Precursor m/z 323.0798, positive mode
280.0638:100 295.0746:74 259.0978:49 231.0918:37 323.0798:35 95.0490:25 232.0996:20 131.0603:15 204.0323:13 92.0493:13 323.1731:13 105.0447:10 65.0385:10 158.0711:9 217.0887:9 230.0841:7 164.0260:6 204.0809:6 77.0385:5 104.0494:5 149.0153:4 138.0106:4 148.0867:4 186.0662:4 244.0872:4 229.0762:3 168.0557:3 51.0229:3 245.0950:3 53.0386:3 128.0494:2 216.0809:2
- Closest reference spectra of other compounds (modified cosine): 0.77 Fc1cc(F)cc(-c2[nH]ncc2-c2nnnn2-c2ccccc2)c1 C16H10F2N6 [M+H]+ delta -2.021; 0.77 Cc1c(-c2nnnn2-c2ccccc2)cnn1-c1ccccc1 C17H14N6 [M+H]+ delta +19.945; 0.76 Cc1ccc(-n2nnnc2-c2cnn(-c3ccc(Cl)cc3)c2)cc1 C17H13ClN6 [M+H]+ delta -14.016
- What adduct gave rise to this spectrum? [M+H]+
- Monoisotopic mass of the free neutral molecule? 322.0734
- Which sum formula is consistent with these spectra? C16H11ClN6
- 2D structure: Clc1ccccc1-c1[nH]ncc1-c1nnnn1-c1ccccc1
- Instrument: Orbitrap ID-X
- CE: merged NCE 20/30/60
